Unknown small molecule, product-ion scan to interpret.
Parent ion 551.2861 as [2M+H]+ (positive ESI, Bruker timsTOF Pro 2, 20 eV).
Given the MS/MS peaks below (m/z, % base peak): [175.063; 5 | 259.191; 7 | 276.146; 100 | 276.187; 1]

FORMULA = C13H17N5O2
NAME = 3-methyl-N-({[1,2,4]triazolo[4,3-a]pyridin-3-yl}methyl)morpholine-4-carboxamide
SMILES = CC1COCCN1C(=O)NCc1nnc2ccccn12
